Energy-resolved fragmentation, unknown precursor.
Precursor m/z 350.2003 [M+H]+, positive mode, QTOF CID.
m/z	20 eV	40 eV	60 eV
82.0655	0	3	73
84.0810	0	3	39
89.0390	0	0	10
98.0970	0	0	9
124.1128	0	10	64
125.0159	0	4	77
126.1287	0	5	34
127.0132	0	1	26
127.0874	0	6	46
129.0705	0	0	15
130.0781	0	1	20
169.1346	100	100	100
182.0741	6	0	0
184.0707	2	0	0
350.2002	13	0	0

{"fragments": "169.1346 C9H17N2O+; 130.0781 C10H10+; 129.0705 C10H9+; 127.0874 C6H11N2O+; 126.1287 C8H16N+; 125.0159 C7H6Cl+; 124.1128 C8H14N+; 89.0390 C7H5+", "formula": "C19H28ClN3O", "smiles": "CCCN1CCC(CNC(=O)N2CC(Cc3ccccc3Cl)C2)C1"}
